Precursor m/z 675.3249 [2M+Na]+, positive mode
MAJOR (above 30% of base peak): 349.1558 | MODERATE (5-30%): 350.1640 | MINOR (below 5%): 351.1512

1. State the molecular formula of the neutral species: C16H26N2O3S
2. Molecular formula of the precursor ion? C32H52N4NaO6S2+
3. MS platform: Bruker timsTOF Pro 2
4. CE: stepped 20/40/60 eV
5. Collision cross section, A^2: 270.4
